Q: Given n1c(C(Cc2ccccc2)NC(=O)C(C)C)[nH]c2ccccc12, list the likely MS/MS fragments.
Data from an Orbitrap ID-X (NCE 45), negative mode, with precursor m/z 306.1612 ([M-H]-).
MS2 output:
236.1195 (5), 219.0929 (100), 214.0986 (3), 144.0564 (21), 86.0607 (23), 41.9980 (2)
